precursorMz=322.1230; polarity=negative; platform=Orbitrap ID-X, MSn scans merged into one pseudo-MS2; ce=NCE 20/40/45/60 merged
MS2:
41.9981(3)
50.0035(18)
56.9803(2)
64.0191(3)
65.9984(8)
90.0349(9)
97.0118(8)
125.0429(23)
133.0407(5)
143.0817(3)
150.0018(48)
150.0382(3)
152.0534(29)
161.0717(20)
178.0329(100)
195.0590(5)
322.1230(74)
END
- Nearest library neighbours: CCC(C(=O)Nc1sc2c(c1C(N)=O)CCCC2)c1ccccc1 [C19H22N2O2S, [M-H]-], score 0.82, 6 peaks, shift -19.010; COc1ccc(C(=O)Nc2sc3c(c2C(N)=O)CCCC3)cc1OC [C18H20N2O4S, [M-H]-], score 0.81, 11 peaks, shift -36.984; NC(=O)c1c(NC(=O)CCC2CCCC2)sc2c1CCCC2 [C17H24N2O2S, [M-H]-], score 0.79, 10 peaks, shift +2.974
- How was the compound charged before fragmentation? [M-H]-
- Neutral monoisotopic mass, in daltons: 323.1304
- Candidate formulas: C15H21N3O3S (-0.3 ppm), C14H23ClFNO4 (+1.0 ppm), C13H23FNO5P (+1.5 ppm), C10H22ClN7OS (+2.4 ppm); 18 CHNOPSFCl formulas within 5 ppm
- What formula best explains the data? C15H21N3O3S
- Major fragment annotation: 195.0590 C9H11N2OS-; 178.0329 C9H8NOS-; 152.0534 C8H10NS-; 150.0018 C7H4NOS-; 65.9984 C3NO-; 50.0035 C3N-; 41.9981 CNO-
- SMILES: NC(=O)c1c(NC(=O)CN2CCOCC2)sc2c1CCCC2
- Structure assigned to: 2-[(morpholin-4-ylacetyl)amino]-4,5,6,7-tetrahydro-1-benzothiophene-3-carboxamide
